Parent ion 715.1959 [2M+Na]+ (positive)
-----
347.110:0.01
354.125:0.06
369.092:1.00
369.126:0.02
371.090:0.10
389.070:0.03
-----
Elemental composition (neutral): C14H22N2O4S2
Which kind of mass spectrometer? Bruker timsTOF Pro 2
CE: 40 eV
Collision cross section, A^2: 240.3
